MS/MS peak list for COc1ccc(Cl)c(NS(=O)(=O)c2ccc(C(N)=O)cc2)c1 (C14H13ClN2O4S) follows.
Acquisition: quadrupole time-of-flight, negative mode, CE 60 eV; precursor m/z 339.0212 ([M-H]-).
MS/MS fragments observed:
- 120.0453/100 C7H6NO-
- 223.0511/93
- 140.9996/81
- 136.0404/63
- 105.0216/46
- 160.0400/45
- 93.0346/42 C6H5O-
- 181.0530/35
